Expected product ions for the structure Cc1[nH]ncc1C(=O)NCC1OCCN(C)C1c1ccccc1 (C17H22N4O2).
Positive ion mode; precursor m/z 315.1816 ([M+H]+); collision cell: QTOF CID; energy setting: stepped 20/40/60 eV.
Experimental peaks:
91.055 41 C7H7+, 99.069 38, 109.041 1000 C5H5N2O+, 144.082 48 C10H10N+, 147.105 24 C10H13N+, 178.124 277 C11H16NO+, 190.123 564 C12H16NO+, 207.150 155 C12H19N2O+, 315.182 511 C17H23N4O2+
CCS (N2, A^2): 179.0
